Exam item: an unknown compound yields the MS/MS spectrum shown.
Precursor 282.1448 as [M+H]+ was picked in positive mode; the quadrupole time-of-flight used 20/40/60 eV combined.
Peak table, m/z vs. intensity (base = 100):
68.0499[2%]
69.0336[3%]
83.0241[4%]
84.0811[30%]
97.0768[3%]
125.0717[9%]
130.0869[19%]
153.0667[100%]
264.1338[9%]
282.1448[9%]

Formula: C13H19N3O4
Smiles: Cc1noc(CCCC(=O)N2CCCCC2C(=O)O)n1
Name: 1-[4-(3-methyl-1,2,4-oxadiazol-5-yl)butanoyl]piperidine-2-carboxylic acid
